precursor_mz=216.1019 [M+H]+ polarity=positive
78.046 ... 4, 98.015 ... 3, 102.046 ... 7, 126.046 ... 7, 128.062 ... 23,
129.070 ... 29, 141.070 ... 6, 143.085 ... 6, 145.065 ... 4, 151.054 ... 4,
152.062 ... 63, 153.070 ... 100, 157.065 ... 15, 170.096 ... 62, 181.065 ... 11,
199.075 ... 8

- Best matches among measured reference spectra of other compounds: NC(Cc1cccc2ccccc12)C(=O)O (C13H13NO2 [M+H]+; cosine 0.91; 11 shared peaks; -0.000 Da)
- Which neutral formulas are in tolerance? C13H13NO2 (0.0 ppm), C6H13N7S (-3.2 ppm), C8H14ClN5 (+4.0 ppm), C8H16F3NS (-4.3 ppm); 5 CHNOPSFCl formulas within 5 ppm
- Assigned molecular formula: C13H13NO2
- Name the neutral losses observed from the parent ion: CH2O2 (formic acid (or H2O + CO)) to 170.096
- Which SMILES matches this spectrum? NC(Cc1ccc2ccccc2c1)C(=O)O
- Give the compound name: 3-(2-Naphthyl)-L-alanine
- Instrument: Orbitrap ID-X, MSn scans merged into one pseudo-MS2
- Collision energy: NCE 20/30/40/60 merged
